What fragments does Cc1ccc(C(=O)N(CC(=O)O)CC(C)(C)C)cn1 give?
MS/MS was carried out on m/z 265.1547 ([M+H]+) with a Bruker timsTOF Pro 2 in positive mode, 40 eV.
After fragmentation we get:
92.0497 | 16 [C6H6N+]
93.0575 | 42 [C6H7N+]
94.0652 | 20 [C6H8N+]
106.0655 | 5 [C7H8N+]
120.0446 | 11 [C7H6NO+]
121.0765 | 12 [C7H9N2+]
122.0604 | 42 [C7H8NO+]
131.0605 | 3 [C8H7N2+]
133.0761 | 5 [C8H9N2+]
134.0603 | 8 [C8H8NO+]
138.0554 | 44 [C7H8NO2+]
149.0714 | 100 [C8H9N2O+]
151.0866 | 10 [C8H11N2O+]
195.0765 | 6 [C9H11N2O3+]
207.1495 | 5 [C12H19N2O+]
265.1548 | 6 [C14H21N2O3+]
Ion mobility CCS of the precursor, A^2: 165.3
